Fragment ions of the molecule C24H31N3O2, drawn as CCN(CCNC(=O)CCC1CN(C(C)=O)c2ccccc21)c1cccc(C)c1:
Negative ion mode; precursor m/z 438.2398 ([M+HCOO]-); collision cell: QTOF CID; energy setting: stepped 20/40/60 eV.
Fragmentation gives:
strong [>30%] at m/z 350.2251	392.2358.
medium [5-30%] at m/z 134.0977	188.1078	219.1514.
weak [<5%] at m/z 393.2327.
CCS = 208.9
